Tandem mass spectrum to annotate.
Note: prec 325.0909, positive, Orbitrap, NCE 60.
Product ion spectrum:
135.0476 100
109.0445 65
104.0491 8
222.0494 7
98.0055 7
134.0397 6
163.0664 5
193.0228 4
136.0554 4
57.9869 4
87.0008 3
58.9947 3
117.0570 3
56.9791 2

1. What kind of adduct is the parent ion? [M+H]+
2. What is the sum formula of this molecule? C17H13FN4S
3. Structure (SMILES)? Fc1ccc(Cc2nc3n(n2)N=C(c2ccccc2)CS3)cc1
